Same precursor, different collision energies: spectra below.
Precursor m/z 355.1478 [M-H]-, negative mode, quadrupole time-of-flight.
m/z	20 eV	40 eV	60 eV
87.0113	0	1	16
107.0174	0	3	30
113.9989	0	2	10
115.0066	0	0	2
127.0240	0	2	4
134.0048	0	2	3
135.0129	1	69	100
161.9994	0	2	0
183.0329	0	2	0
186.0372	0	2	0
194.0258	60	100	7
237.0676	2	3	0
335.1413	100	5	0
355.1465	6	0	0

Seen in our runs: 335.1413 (C17H20FN2O4-) tops the low-energy scan, 135.0129 (C7H2FNO-) tops the high-energy scan.
Question: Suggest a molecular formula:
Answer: C17H22F2N2O4
Question: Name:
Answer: methyl 5-[2-(3,3-dimethylbutanamido)propanamido]-2,4-difluorobenzoate
Question: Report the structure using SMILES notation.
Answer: COC(=O)c1cc(NC(=O)C(C)NC(=O)CC(C)(C)C)c(F)cc1F
